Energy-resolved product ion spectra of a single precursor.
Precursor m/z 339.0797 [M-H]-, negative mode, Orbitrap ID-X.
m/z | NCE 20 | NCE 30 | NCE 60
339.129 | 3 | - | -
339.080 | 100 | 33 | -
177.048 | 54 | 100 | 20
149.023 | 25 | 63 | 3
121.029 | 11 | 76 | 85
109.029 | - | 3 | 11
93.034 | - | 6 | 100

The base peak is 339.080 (C18H15N2O3S-) when the collision energy is low and 93.034 (C6H5O-) when it is high.
Question: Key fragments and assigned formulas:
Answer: 177.048 C9H9N2S-, 149.023 C8H5O3-, 121.029 C7H5O2-, 109.029 C6H5O2-, 93.034 C6H5O-
Question: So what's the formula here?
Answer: C18H16N2O3S
Question: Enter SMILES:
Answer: CCc1cccc2sc(NC(=O)C3COc4ccccc4O3)nc12
